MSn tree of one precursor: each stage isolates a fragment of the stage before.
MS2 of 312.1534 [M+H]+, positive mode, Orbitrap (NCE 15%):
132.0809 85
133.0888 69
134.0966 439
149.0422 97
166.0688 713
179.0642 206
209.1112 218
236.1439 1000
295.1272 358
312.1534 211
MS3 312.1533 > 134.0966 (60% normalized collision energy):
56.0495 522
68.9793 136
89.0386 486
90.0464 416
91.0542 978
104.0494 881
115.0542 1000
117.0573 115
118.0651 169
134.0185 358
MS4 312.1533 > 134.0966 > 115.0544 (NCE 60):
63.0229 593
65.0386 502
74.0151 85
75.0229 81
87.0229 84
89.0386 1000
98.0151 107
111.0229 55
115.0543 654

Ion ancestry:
C18H22N3S+ -(C9H10N2S)-> C9H12N+ -(H5N)-> C9H7+
Q: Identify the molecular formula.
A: C18H21N3S
Q: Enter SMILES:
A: CCC1(c2ccccc2)NC(=S)N(c2ccc(C)c(C)c2)N1
